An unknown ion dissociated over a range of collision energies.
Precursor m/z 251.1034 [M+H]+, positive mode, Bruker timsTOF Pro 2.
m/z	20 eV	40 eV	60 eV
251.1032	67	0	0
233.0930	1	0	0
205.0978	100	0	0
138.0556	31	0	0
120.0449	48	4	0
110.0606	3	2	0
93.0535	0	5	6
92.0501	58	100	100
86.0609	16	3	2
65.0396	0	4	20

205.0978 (C11H13N2O2+) rules the low-energy spectrum, and 92.0501 (C6H6N+) rules the high-energy one.
FORMULA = C12H14N2O4
SMILES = c1(C)cccc(C(=O)N2CCOCC2C(=O)O)n1
